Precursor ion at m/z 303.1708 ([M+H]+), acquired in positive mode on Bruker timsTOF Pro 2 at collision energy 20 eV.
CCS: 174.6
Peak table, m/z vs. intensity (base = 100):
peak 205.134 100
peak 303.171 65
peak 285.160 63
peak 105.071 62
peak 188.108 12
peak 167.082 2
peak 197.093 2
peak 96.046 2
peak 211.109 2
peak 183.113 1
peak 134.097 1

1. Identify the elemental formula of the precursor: C17H23N2O3+
2. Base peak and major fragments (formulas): 285.160 C17H21N2O2+, 205.134 C12H17N2O+, 188.108 C12H14NO+, 105.071 C8H9+
3. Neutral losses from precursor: H2O (water) to 285.160
4. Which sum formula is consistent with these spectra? C17H22N2O3
5. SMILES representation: Cc1ccc(CN2CCC(NC(=O)C3CCOC3)C2=O)cc1
